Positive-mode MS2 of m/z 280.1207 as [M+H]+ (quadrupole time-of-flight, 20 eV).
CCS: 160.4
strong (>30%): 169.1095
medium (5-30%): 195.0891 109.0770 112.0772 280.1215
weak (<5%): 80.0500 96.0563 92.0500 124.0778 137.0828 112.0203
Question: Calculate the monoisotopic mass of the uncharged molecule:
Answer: 279.1132
Question: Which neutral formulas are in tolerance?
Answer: C12H14FN5O2 (+1.0 ppm), C12H17N5OS (-7.0 ppm), C14H17NO5 (+9.9 ppm); 21 CHNOPSFCl formulas within 10 ppm
Question: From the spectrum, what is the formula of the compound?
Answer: C12H14FN5O2
Question: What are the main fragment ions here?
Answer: 195.0891 C8H11N4O2+; 112.0772 C6H10NO+; 80.0500 C5H6N+
Question: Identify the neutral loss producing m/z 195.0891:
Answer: C4H4FN
Question: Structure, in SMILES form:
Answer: COC1CN(C(=O)c2cc(F)c[nH]2)CC1c1c[nH]nn1
Question: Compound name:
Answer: 4-[(3S,4S)-1-(4-fluoro-1H-pyrrole-2-carbonyl)-4-methoxypyrrolidin-3-yl]-1H-1,2,3-triazole
